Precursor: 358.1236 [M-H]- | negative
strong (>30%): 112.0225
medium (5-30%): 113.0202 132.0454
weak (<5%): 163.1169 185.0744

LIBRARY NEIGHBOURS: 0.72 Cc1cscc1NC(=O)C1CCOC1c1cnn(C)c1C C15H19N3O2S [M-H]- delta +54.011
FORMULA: C18H21N3O3S
GROUPS: amide, benzene ring, morpholine, thiazole
SMILES: CCc1ncc(C(=O)Nc2ccc(C)c(C(=O)N3CCOCC3)c2)s1
INSTRUMENT: Bruker timsTOF Pro 2
COLLISION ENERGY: 60 eV
CCS: 192.0
